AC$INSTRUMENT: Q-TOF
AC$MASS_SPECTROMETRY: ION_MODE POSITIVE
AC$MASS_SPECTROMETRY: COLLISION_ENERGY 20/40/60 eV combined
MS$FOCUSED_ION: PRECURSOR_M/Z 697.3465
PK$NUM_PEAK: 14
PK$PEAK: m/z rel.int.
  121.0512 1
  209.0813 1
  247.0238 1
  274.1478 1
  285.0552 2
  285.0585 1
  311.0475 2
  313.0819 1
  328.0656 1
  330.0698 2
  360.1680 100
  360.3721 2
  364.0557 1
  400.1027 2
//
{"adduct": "[2M+Na]+", "formula": "C20H23N3O2"}
